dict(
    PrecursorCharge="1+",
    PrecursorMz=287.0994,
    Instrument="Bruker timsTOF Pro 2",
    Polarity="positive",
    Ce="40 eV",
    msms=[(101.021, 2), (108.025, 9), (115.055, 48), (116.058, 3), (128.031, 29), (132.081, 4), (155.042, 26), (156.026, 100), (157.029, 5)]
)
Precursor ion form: [M+H]+. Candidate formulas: C16H12F2N2O (+1.2 ppm), C9H23N2O2PS2 (-6.1 ppm), C10H23ClN2OS2 (-6.7 ppm), C12H18ClF3O2 (-9.2 ppm); 40 CHNOPSFCl formulas within 10 ppm. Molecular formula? C16H12F2N2O. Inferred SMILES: N#Cc1cc(F)c(NC2c3ccccc3CC2O)c(F)c1.
